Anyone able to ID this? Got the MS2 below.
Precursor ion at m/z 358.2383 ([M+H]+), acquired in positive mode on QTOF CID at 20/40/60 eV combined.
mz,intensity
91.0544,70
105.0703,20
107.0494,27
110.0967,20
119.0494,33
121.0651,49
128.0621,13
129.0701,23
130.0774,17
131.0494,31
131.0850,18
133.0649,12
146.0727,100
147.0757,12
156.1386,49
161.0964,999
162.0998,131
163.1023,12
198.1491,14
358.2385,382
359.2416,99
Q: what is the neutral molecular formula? C22H31NO3
Putative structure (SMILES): C1(CC(=O)N2CCC3(CC(OCC)C3)C2)CCCc2cc(OC)ccc21
